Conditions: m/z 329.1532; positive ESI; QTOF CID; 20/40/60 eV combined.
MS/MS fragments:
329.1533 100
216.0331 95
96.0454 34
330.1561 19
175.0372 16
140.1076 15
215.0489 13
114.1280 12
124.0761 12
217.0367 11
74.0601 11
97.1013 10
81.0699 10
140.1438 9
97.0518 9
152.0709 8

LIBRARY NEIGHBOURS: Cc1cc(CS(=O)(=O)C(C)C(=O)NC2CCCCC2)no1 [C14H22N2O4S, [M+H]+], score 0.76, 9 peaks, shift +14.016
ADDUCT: [M+H]+
FORMULA: C15H24N2O4S
FRAGMENTS: 216.0331 C8H10NO4S+; 140.1076 C8H14NO+; 96.0454 C5H6NO+
RDBE: 5
SMILES: Cc1cc(CS(=O)(=O)C(C)C(=O)NCC2CCCCC2)no1
